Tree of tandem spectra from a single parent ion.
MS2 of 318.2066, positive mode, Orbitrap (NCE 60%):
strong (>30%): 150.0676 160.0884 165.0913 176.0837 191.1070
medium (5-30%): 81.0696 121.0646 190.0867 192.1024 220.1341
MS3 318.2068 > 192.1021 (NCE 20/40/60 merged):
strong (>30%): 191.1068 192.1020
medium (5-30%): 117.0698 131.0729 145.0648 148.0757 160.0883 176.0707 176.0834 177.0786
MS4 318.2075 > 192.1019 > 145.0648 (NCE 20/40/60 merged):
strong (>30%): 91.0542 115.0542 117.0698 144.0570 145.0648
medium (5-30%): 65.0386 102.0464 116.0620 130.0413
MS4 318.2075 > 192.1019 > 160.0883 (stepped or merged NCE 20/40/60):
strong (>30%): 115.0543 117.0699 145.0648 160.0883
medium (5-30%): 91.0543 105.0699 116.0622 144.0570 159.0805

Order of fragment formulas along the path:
C19H28NO3+ -(C8H14O)-> C11H14NO2+ -(CH5NO)-> C10H9O+
C19H28NO3+ -(C8H14O)-> C11H14NO2+ -(H2NO)-> C11H12O+
How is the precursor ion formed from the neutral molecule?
[M+H]+
Proposed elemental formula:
C19H27NO3
To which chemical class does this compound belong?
Organoheterocyclic compounds / Tetrahydroisoquinolines
Compound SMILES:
COc1cc2c(cc1OC)C1CC(=O)C(CC(C)C)CN1CC2
